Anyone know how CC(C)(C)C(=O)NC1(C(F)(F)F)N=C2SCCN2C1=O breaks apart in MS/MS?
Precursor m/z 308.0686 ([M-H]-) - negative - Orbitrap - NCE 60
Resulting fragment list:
248.066,0.072  220.071,0.213  192.003,0.035  190.995,1.000
164.992,0.041  163.000,0.026  125.072,0.212  68.996,0.604
68.001,0.084  57.975,0.059  41.998,0.061
